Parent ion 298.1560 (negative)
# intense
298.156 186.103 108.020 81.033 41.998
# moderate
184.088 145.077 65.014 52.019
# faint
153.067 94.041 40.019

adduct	[M-H]-
candidate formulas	C17H21N3O2 (-0.3 ppm), C9H25N5O4S (+1.8 ppm), C11H27Cl2N5 (-3.6 ppm); 12 CHNOPSFCl formulas within 5 ppm
formula	C17H21N3O2
fragments	108.020 C4H2N3O-, 81.033 C3H3N3-, 41.998 CNO-
smiles	Cc1cccc(Cn2nccc2NC(=O)C2CCOCC2)c1
instrument	Orbitrap ID-X, MSn scans merged into one pseudo-MS2
collision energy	NCE 20/40/45/60 merged
